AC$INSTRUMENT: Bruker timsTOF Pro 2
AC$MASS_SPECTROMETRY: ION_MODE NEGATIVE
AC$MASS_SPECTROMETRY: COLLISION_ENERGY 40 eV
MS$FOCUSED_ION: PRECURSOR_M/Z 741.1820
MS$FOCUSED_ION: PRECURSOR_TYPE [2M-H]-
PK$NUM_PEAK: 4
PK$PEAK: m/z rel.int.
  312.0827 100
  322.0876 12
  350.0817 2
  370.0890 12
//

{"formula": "C15H18FN3O5S", "precursor_ion": "C30H35F2N6O10S2-", "smiles": "Cc1cc(NS(=O)(=O)c2ccc(OCC(=O)O)c(F)c2)nn1C(C)C"}
